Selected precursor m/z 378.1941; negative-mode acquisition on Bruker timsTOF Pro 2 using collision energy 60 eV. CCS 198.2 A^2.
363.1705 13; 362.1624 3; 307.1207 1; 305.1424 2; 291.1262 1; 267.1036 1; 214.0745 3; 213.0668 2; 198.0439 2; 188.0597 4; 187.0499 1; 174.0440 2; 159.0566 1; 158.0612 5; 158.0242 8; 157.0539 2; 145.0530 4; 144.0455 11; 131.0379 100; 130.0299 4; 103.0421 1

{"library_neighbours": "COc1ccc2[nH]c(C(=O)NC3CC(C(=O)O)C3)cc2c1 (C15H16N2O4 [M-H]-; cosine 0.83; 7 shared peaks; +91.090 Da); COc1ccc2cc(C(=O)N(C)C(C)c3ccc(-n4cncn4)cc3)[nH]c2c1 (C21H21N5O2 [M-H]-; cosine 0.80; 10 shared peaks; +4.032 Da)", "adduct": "[M-H]-", "formula": "C21H25N5O2", "fragments": "363.1705 C20H21N5O2-; 362.1624 C20H20N5O2-; 158.0612 C10H8NO-; 158.0242 C9H4NO2-; 144.0455 C9H6NO-; 130.0299 C8H4NO-", "neutral_losses": "CH3 (a methyl radical) to 363.1705", "groups": "amide; methoxy; benzene ring; indole; piperidine", "smiles": "COc1ccc2[nH]c(C(=O)N3CCC(c4nnc5n4CCCC5)CC3)cc2c1"}
